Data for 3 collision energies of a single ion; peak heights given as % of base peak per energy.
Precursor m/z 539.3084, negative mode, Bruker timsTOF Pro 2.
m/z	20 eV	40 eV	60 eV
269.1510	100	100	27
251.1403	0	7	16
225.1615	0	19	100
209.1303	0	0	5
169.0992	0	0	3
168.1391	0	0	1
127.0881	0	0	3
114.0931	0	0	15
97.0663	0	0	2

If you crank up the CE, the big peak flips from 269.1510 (C13H21N2O4-) to 225.1615 (C12H21N2O2-).
Give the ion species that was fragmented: [2M-H]-. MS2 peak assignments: 269.1510 C13H21N2O4-; 251.1403 C13H19N2O3-; 225.1615 C12H21N2O2-; 114.0931 C6H12NO-. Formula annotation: C13H22N2O4. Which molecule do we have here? 3,3-dimethyl-4-[(1-methyl-6-oxopiperidin-3-yl)carbamoyl]butanoic acid. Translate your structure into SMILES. C1C(NC(=O)CC(C)(C)CC(=O)O)CCC(=O)N1C.
